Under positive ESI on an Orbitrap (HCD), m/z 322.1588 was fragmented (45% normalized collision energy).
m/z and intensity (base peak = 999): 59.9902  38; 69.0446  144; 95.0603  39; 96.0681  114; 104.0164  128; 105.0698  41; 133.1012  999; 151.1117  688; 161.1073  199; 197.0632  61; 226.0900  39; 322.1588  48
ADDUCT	[M+H]+
CANDIDATE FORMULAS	C16H20F5N (-0.2 ppm), C9H23N9S2 (-0.8 ppm), C16H23N3O2S (+1.3 ppm), C21H20FNO (-4.3 ppm), C13H21F2N3O4 (+4.7 ppm); 16 CHNOPSFCl formulas within 5 ppm
FORMULA	C16H23N3O2S
FRAGMENTS	197.0632 C10H13O2S+, 133.1012 C10H13+, 104.0164 C3H6NOS+, 96.0681 C5H8N2+, 69.0446 C3H5N2+
SMILES	c1(C)cc(C)c(C)c(S(=O)(=O)NCCCn2ccnc2)c1C
NAME	N-(3-Imidazol-1-yl-propyl)-2,3,5,6-tetramethyl-benzenesulfonamide
